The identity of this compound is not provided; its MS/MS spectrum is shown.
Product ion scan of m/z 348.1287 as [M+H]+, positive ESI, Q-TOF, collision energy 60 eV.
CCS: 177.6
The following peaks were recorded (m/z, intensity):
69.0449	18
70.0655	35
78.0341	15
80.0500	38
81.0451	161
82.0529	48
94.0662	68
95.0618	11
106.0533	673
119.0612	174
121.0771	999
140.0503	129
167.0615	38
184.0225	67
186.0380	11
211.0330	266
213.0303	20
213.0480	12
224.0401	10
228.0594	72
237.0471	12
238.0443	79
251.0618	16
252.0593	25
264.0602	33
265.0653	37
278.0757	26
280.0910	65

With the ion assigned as [M+H]+, the free molecule has mass 348.1287 - 1.0073 = 347.1214.
Even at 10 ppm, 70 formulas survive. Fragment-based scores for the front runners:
C16H18FN5OS -0.5 ppm, 98%
C19H17N5S +2.8 ppm, 99%
C15H17N5O5 -4.5 ppm, 98%
Assigning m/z 265.0653 as C15H11N3S+ works for C19H17N5S; the same peak has no subformula in C15H17N5O5.
Formula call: C19H17N5S | +2.8 ppm | RDBE 14
Assigned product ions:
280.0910 C16H14N3S+, loss of C3H4N2
238.0443 C13H8N3S+, loss of C6H10N2
228.0594 C12H10N3S+, loss of C7H8N2
211.0330 C12H7N2S+, loss of C7H11N3
121.0771 C7H9N2+, loss of C12H9N3S
119.0612 C7H7N2+, loss of C12H11N3S
106.0533 C6H6N2+, loss of C13H12N3S
94.0662 C6H8N+, loss of C13H10N4S
81.0451 C4H5N2+, loss of C15H13N3S
Fragments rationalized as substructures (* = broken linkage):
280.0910 *C1CCCN1c1ncnc2scc(-c3ccccc3)c12
238.0443 *CN(*)c1ncnc2scc(-c3ccccc3)c12
228.0594 *N(*)c1ncnc2scc(-c3ccccc3)c12
211.0330 *c1ncnc2scc(-c3ccccc3)c12
Identified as c1nc(N2CCCC2c2ncc[nH]2)c2c(-c3ccccc3)csc2n1 (molecular formula C19H17N5S).
